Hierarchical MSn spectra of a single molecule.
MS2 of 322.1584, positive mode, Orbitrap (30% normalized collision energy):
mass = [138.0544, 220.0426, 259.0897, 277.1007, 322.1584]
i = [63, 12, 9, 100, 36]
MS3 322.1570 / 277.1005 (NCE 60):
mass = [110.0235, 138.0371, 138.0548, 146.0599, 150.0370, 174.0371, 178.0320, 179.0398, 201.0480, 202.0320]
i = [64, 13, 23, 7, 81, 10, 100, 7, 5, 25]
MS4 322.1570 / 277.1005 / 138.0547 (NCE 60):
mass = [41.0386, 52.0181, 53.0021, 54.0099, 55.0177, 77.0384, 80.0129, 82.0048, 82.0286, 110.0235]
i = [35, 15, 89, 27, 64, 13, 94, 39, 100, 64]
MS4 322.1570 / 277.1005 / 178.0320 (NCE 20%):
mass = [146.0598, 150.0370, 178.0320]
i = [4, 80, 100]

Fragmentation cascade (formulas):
C16H24N3O2S+, minus C2H7N gives C14H17N2O2S+, minus C7H9NS gives C7H8NO2+
C16H24N3O2S+, minus C2H7N gives C14H17N2O2S+, minus C5H9NO gives C9H8NOS+
Q: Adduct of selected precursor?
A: [M+H]+
Q: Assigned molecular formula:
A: C16H23N3O2S
Q: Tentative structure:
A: Cc1ccc2c(c1)NC(=O)C(CC(=O)NCCCN(C)C)S2
